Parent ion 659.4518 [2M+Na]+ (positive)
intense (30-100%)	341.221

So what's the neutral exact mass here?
318.2307
So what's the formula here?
C19H30N2O2
Proposed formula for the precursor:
C38H60N4NaO4+
Candidate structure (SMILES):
CC(C)c1ccc(CCCNC(=O)N2CC(C(C)(C)O)C2)cc1
Instrument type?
Bruker timsTOF Pro 2
CE:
60 eV
CCS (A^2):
259.6
